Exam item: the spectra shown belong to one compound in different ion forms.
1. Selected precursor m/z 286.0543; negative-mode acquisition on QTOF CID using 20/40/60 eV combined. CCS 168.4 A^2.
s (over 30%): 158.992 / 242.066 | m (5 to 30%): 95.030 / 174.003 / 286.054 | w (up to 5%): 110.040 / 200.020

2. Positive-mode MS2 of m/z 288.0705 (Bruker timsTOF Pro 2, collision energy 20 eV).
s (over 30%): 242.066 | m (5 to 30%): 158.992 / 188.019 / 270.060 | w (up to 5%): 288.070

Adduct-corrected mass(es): 287.0616 from 286.0543 as [M-H]-; 287.0632 from 288.0705 as [M+H]+.
Q: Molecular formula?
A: C12H14FNO4S
Q: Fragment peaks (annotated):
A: from the [M-H]- precursor, 242.066 C11H13FNO2S-, 174.003 C6H5FNO2S-, 158.992 C6H4FO2S-, 95.030 C6H4F-
Q: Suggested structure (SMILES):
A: O=C(O)C1CCCN(S(=O)(=O)c2ccc(F)cc2)C1
